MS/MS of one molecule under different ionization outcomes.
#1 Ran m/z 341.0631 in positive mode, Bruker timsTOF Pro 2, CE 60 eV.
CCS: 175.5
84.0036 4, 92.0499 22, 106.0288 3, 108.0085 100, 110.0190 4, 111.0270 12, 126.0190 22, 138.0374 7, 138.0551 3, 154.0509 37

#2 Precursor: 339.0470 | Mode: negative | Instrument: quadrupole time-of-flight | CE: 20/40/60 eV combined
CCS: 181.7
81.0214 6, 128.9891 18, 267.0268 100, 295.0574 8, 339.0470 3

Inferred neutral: 340.0558 from 341.0631 as [M+H]+, 340.0543 from 339.0470 as [M-H]-
- Composition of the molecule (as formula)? C14H16N2O4S2
- Annotate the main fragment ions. from the [M-H]- precursor, 295.0574 C13H15N2O2S2-, 267.0268 C11H11N2O2S2-, 128.9891 C4H3NO2S-
- Suggested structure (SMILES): CCn1cc(S(=O)(=O)N2CCc3sccc3C2)cc1C(=O)O
